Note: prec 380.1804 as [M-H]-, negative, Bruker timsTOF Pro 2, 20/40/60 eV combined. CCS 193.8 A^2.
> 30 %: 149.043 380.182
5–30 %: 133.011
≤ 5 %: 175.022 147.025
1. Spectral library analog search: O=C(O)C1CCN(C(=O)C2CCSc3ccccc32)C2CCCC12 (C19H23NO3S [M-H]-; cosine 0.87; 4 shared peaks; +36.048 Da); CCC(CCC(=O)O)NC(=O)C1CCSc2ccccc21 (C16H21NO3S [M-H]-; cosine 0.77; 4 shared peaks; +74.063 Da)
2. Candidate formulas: C22H27N3OS (+0.5 ppm), C16H29ClF5NO (+5.0 ppm), C15H32N3O4PS (+6.7 ppm), C17H24F5N3O (+9.8 ppm); 59 CHNOPSFCl formulas within 10 ppm
3. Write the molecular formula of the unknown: C22H27N3OS
4. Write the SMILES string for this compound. n1ccc(N2CCC(CCNC(=O)C3CCSc4ccccc43)CC2)cc1
